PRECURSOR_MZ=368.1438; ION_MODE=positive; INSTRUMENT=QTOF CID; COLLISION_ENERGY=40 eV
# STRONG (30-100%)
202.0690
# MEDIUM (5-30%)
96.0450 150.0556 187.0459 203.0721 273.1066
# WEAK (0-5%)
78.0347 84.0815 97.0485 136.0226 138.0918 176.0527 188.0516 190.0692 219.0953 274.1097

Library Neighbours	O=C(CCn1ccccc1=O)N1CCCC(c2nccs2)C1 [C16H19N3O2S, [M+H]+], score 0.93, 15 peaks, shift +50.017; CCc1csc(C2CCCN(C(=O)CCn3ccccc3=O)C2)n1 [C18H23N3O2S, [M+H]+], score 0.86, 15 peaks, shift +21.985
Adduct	[M+H]+
Formula	C20H21N3O2S
Fragments	273.1066 C15H17N2OS+; 202.0690 C12H12NS+; 187.0459 C11H9NS+; 150.0556 C8H8NO2+; 96.0450 C5H6NO+
Groups	amide; benzene ring; pyridine; piperidine; thiazole
Name	1-{3-[3-(1,3-benzothiazol-2-yl)piperidin-1-yl]-3-oxopropyl}-1,2-dihydropyridin-2-one
Smiles	C1CC(c2nc3ccccc3s2)CN(C(=O)CCn2ccccc2=O)C1
